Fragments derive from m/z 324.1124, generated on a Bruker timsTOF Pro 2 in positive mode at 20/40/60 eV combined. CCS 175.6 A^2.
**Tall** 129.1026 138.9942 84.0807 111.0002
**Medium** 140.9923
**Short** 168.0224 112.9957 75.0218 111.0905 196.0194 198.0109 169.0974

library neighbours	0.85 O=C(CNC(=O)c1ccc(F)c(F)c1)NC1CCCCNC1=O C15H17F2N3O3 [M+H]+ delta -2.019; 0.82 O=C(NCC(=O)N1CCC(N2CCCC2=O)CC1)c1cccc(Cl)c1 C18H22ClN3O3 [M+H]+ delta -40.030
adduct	[M+H]+
neutral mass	323.1037
candidate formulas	C8H18ClN9OS (+2.4 ppm), C15H18ClN3O3 (+4.5 ppm), C18H14FN3O2 (-5.8 ppm); 54 CHNOPSFCl formulas within 10 ppm
formula	C15H18ClN3O3
smiles	C(=O)(CNC(=O)c1ccccc1Cl)NC1CCCCNC1=O
